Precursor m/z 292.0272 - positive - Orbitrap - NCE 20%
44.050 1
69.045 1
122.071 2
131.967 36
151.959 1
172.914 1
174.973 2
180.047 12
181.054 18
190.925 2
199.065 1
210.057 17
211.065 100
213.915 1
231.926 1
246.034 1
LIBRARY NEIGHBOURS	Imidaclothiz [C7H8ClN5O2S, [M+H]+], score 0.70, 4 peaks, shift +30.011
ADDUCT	[M+H]+
CANDIDATE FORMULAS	C16H6ClN3O (-0.1 ppm), C11H3F2N5O3 (-1.6 ppm), C8H10ClN5O3S (+2.2 ppm), C10H7F2NO7 (+3.0 ppm), C11H6ClF4N3 (+4.4 ppm); 26 CHNOPSFCl formulas within 5 ppm
FORMULA	C8H10ClN5O3S
PRECURSOR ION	C8H11ClN5O3S+
CLASS	Thiazoles
GROUPS	nitro; guanidine; thiazole; aryl chloride
SMILES	CN1COCN(Cc2cnc(Cl)s2)C1=N[N+](=O)[O-]
NAME	Thiamethoxam
